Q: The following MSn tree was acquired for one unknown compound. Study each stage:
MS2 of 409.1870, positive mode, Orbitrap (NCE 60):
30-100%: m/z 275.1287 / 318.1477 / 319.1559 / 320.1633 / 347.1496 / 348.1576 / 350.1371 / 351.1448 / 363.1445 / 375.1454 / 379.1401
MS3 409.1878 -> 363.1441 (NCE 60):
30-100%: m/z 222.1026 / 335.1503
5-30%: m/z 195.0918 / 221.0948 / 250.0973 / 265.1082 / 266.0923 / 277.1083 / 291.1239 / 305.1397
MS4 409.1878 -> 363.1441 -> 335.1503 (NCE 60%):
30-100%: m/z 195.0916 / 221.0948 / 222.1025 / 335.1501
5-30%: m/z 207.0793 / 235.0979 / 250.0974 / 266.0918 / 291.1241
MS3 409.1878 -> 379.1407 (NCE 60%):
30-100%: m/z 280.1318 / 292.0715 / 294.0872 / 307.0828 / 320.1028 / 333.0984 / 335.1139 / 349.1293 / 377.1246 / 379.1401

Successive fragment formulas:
C22H25N4O4+ -(C2H6O)-> C20H19N4O3+ -(CO)-> C19H19N4O2+
C22H25N4O4+ -(C2H6)-> C20H19N4O4+
Question: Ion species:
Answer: [M+H]+
Question: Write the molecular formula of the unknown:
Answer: C22H24N4O4
Question: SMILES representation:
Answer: COc1cc(-c2cc(-c3ccncc3)nc(N3CCOCC3)n2)cc(OC)c1OC
